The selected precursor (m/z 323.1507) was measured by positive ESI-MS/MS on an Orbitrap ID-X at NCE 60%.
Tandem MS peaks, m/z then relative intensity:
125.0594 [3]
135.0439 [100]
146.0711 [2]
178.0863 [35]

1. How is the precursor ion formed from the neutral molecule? [M+H]+
2. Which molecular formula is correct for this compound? C18H18N4O2
3. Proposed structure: c1(OC)ccc(C(=O)NCCn2ccnc2-c2cccnc2)cc1
